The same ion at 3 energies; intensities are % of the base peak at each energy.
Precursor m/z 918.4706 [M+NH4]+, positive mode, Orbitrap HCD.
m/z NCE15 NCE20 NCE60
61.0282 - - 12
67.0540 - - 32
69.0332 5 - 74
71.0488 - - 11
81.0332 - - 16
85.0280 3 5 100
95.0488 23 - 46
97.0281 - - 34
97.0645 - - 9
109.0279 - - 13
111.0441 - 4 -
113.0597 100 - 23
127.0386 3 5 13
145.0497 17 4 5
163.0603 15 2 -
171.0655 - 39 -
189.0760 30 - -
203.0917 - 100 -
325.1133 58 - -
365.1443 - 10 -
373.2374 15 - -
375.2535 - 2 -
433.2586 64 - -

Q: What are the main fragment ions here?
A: 433.2586 C25H37O6+; 373.2374 C23H33O4+; 365.1443 C15H25O10+; 325.1133 C12H21O10+; 203.0917 C9H15O5+; 189.0760 C8H13O5+; 171.0655 C8H11O4+; 163.0603 C6H11O5+
Q: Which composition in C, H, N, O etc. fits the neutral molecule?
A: C44H68O19
Q: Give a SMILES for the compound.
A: COC1CC(OC2CCC3(C)C(CCC4C3CCC3(C)C(C5=CC(=O)OC5)C(OC(C)=O)CC43O)C2)OC(C)C1OC1OC(COC2OC(CO)C(O)C(O)C2O)C(O)C(O)C1O
Q: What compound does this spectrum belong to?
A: challenge-055
